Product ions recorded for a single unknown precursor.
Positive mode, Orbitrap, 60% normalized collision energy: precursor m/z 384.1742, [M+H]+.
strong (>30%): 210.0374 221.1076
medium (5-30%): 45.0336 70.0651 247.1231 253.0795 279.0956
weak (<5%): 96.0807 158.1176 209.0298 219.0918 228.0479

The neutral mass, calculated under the [M+H]+ assumption, is 384.1742 - 1.0073 = 383.1669 Da.
Neutral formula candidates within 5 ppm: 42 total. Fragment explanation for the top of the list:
C12H27FN7O2PS +0.2 ppm, 99%
C21H25N3O2S +0.5 ppm, 100%
C13H26F5N3O2S +0.9 ppm, 79%
C11H23F2N9O2S +1.5 ppm, 99%
C14H22FN9OS +4.5 ppm, 83%
We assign C21H25N3O2S, which fits the MS/MS peaks best (+0.5 ppm; RDBE = 11).
What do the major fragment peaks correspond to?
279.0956 C17H15N2S+, loss of C4H11NO2
253.0795 C15H13N2S+, loss of C6H13NO2
247.1231 C17H15N2+, loss of C4H11NO2S
221.1076 C15H13N2+, loss of C6H13NO2S
210.0374 C13H8NS+, loss of C8H18N2O2
70.0651 C4H8N+, loss of C17H18N2O2S
45.0336 C2H5O+, loss of C19H21N3OS
Identified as quetiapine (C21H25N3O2S); SMILES: OCCOCCN1CCN(C2=Nc3ccccc3Sc3ccccc32)CC1
